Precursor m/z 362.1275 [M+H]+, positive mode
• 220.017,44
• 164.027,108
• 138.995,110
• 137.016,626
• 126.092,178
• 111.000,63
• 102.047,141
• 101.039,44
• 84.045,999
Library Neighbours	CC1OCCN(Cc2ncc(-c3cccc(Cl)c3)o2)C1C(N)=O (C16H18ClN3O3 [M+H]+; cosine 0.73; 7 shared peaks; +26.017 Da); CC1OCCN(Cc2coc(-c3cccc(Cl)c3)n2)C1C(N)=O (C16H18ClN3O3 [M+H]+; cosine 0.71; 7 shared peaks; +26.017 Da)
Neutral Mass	361.1193
Candidate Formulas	C17H12FN9 (+0.7 ppm), C9H22ClFN7O3P (+2.2 ppm), C18H20ClN3O3 (+2.5 ppm); 91 CHNOPSFCl formulas within 10 ppm
Formula	C18H20ClN3O3
Fragments	220.017 C11H7ClNO2+; 164.027 C9H7ClN+; 126.092 C7H12NO+; 111.000 C6H4Cl+; 84.045 C4H6NO+
Groups	amide, lactam, benzene ring, aryl chloride
Smiles	CC(C)N1CC(NC(=O)Cc2coc(-c3ccc(Cl)cc3)n2)CC1=O
Name	2-[2-(4-chlorophenyl)-1,3-oxazol-4-yl]-N-[5-oxo-1-(propan-2-yl)pyrrolidin-3-yl]acetamide
Instrument	Bruker timsTOF Pro 2
Collision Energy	60 eV
Ccs	191.1
